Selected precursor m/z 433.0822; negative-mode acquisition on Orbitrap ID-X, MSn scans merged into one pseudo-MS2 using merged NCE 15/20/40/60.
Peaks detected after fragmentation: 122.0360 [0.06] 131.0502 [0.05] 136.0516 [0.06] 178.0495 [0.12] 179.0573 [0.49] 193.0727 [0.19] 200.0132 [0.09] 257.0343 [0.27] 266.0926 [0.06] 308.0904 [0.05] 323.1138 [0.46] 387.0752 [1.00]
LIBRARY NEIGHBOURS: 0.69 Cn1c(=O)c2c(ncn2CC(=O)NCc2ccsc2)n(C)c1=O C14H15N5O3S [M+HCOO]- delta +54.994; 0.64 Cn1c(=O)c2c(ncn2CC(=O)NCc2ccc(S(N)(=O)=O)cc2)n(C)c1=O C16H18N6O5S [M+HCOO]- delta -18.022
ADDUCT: [M+HCOO]-
NEUTRAL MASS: 388.0841
FORMULA: C17H16N4O5S
SMILES: Cn1c(=O)c2c(nc(S(C)(=O)=O)n2C)n(CC#Cc2cccc(O)c2)c1=O
